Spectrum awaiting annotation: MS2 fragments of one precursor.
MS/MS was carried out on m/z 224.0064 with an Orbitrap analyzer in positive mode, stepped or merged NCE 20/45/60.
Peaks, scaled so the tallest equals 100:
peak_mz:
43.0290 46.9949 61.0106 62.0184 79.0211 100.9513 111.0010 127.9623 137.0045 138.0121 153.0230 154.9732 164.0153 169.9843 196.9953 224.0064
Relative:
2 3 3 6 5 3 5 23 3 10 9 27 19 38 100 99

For [M+H]+ the neutral molecule weighs 224.0064 - 1.0073 = 222.9991.
Exam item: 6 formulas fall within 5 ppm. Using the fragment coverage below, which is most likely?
C8H11Cl2NS +0.9 ppm, 54%
C5H6ClN3O5 -2.1 ppm, 21%
C7H5N5S2 +2.2 ppm, 98%
C6H7ClFN3OS +4.0 ppm, 90%
We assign C7H5N5S2, which fits the MS/MS peaks best (+2.2 ppm; RDBE = 8).
Peak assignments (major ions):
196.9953 C6H5N4S2+, loss of hydrogen cyanide (CHN)
169.9843 C5H4N3S2+, loss of C2H2N2
164.0153 C6H4N4S+, loss of CH2NS
154.9732 C5H3N2S2+, loss of C2H3N3
138.0121 C5H4N3S+, loss of C2H2N2S
Substructures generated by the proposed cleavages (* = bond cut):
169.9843 *Sc1cc(S*)c(N)nc1N
Solution: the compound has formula C7H5N5S2 and SMILES N#CSc1cc(SC#N)c(N)nc1N.
